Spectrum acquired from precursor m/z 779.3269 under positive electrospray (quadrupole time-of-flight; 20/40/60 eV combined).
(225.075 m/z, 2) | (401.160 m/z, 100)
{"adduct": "[2M+Na]+", "formula": "C21H22N4O3"}
